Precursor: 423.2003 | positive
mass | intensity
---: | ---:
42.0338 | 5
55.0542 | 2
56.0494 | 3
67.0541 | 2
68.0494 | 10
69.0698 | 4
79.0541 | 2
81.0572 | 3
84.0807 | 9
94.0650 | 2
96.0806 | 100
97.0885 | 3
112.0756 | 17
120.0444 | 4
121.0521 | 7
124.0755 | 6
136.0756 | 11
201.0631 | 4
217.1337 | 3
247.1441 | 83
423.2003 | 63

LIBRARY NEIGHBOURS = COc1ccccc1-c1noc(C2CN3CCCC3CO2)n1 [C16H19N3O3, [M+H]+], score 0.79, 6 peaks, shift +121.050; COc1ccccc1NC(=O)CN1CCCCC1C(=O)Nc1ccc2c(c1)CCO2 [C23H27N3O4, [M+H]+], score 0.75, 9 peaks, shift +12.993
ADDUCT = [M+H]+
FORMULA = C21H25F3N4O2
FRAGMENTS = 247.1441 C14H19N2O2+; 136.0756 C8H10NO+; 112.0756 C6H10NO+; 96.0806 C6H10N+; 68.0494 C4H6N+
RDBE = 10
NAME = N-(2-methoxyphenyl)-2-(3-{methyl[3-(trifluoromethyl)pyridin-2-yl]amino}piperidin-1-yl)acetamide
SMILES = COc1ccccc1NC(=O)CN1CCCC(N(C)c2ncccc2C(F)(F)F)C1
INSTRUMENT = Orbitrap ID-X, MSn scans merged into one pseudo-MS2
COLLISION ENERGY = stepped or merged NCE 15/20/30/40/60
